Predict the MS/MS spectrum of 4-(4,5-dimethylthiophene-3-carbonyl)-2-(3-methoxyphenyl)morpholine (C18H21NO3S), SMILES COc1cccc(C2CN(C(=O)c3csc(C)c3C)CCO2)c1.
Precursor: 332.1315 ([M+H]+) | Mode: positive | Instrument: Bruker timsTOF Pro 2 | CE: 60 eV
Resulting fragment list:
139.0217 100 C7H7OS+
111.0270 57 C6H7S+
77.0393 8 C6H5+
215.0531 6
165.0703 4
153.0707 4
179.0850 3
181.0656 3
187.0579 3
82.9955 3
172.0339 2
197.0962 2
CCS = 180.0
